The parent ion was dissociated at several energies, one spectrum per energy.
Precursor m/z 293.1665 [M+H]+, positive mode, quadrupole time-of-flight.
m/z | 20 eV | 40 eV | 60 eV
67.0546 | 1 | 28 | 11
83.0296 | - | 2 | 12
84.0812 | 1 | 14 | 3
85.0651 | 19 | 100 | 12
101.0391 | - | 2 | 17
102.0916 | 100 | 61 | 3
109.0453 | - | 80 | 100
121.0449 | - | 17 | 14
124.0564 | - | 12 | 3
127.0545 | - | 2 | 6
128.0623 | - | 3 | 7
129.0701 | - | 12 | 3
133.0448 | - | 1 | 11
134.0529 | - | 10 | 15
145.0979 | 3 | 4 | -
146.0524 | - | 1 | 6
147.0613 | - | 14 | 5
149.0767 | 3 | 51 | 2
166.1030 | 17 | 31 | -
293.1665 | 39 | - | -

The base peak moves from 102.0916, C5H12NO+, at the lowest energy to 109.0453, C7H6F+, at the highest.
FORMULA: C16H21FN2O2
SMILES: O=C(NCC1(c2cccc(F)c2)CC1)NC1CCCOC1
